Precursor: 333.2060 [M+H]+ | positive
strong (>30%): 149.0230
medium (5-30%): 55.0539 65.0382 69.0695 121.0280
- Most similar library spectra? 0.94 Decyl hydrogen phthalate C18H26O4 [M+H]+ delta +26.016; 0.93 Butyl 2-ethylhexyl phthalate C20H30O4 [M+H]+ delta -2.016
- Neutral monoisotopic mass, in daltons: 332.1988
- Possible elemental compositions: C20H28O4 (-0.1 ppm), C10H26F2N6O4 (+1.1 ppm), C15H29ClN4O2 (+2.5 ppm), C21H29FS (+4.0 ppm); 13 CHNOPSFCl formulas within 5 ppm
- Formula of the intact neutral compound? C20H28O4
- Annotation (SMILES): CCCCC1CCC(C(C)OC(=O)c2ccccc2C(=O)O)CC1
- Which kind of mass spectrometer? Orbitrap ID-X
- Energy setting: NCE 60%
